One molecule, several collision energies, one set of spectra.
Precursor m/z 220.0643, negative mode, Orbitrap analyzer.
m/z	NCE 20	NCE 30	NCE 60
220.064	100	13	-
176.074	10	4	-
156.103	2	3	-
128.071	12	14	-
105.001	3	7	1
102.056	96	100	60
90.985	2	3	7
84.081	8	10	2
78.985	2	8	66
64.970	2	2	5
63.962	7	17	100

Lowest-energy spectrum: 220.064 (C8H14NO4S-) on top. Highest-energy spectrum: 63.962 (O2S-) on top.
In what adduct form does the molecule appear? [M-H]-. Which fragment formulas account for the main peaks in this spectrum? 128.071 C6H10NO2-; 102.056 C4H8NO2-; 78.985 CH3O2S-; 63.962 O2S-. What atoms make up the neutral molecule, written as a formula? C8H15NO4S. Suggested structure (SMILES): CC(C)(C(=O)O)N1CCS(=O)(=O)CC1.
